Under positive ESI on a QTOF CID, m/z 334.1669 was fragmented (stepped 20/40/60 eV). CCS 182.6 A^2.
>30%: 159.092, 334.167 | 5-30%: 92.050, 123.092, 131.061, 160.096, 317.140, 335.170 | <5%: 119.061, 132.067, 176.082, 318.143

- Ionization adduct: [M+H]+
- Assigned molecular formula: C19H19N5O
- Please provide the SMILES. C#CCNC(=O)c1ccc(NCCCc2nc3ccccc3[nH]2)nc1
